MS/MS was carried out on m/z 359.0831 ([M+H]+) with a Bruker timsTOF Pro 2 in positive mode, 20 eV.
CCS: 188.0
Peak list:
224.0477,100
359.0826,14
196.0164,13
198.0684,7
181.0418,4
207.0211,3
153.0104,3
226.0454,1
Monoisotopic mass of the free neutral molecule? 358.0754. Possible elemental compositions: C15H19ClN2O4S (+1.2 ppm), C14H21Cl2FO5 (+2.3 ppm), C18H15FN2O3S (-8.1 ppm); 137 CHNOPSFCl formulas within 10 ppm. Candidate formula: C15H19ClN2O4S. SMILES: O=C(NC1CCS(=O)(=O)C1)N1CCC(Oc2ccc(Cl)cc2)C1.
